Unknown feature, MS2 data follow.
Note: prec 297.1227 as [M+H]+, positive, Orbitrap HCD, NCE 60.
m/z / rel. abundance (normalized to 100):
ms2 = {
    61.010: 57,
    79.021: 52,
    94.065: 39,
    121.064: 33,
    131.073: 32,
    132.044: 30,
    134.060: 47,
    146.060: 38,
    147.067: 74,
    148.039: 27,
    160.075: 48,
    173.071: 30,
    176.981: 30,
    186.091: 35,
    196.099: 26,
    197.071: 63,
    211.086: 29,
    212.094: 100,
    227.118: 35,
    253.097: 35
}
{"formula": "C17H16N2O3", "smiles": "COc1ccc(-c2c(-c3ccc(O)cc3O)n[nH]c2C)cc1"}
